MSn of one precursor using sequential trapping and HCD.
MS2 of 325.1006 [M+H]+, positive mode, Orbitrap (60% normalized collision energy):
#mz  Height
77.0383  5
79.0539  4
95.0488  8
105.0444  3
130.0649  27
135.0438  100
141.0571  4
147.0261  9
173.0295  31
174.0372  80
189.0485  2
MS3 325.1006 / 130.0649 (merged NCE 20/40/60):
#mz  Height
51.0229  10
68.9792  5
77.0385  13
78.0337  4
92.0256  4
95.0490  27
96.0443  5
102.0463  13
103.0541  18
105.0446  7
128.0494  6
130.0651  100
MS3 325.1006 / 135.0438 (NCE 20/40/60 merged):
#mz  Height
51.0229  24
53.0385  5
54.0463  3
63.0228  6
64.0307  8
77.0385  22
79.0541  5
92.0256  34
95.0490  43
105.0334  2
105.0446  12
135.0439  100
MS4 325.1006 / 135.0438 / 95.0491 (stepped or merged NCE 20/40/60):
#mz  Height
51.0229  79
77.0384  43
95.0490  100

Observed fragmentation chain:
C18H17N2O2S+, minus C9H9NO2S gives C9H8N+
C18H17N2O2S+, minus C10H10N2S gives C8H7O2+, minus C2O gives C6H7O+
Q: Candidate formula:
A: C18H16N2O2S
Q: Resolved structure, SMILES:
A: COc1ccccc1C(=O)NCc1cccnc1-c1cccs1
